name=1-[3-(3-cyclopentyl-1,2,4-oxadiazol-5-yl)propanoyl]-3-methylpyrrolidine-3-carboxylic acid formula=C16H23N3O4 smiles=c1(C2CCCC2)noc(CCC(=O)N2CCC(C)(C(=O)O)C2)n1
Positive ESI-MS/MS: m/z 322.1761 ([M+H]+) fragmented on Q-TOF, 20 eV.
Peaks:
130.087 2 C6H12NO2+
165.067 15 C8H9N2O2+
193.098 15 C10H13N2O2+
212.093 68
322.177 100 C16H24N3O4+
CCS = 179.7
